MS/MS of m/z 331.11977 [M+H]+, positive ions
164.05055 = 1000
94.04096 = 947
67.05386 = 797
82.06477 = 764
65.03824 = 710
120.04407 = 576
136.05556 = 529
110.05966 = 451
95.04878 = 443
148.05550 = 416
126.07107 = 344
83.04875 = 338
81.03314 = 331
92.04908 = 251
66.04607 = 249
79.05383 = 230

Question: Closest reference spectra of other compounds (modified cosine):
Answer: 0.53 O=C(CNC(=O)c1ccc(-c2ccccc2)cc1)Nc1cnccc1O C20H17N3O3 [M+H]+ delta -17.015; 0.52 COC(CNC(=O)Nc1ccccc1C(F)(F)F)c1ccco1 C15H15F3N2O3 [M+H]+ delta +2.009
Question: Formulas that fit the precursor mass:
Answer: C16H15FN4O3 (-1.0 ppm), C10H23ClN4O4S (-1.1 ppm), C9H15FN10OS (-3.1 ppm), C15H22O6S (-3.7 ppm), C9H12F2N10O2 (+3.7 ppm); 34 CHNOPSFCl formulas within 5 ppm
Question: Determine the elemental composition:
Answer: C16H15FN4O3
Question: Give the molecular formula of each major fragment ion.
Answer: 136.05556 C8H7FN+; 120.04407 C7H6NO+; 95.04878 C6H7O+; 67.05386 C5H7+; 65.03824 C5H5+
Question: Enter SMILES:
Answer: Cc1c(F)cccc1NC(=O)c1cn(CC(O)c2ccco2)nn1
Question: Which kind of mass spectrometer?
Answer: Orbitrap ID-X
Question: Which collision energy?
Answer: NCE 60
